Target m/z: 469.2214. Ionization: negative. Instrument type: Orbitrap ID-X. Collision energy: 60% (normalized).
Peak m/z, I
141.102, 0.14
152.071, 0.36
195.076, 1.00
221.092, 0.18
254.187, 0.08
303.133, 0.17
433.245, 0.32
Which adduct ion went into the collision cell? [M+Cl]-. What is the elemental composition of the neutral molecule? C22H34N4O5. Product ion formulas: 433.245 C22H33N4O5-; 254.187 C13H24N3O2-; 221.092 C11H13N2O3-. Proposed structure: COC(=O)c1c(C)[nH]c(C(=O)N2CCC(CC(=O)NCCN3CCOCC3)CC2)c1C.
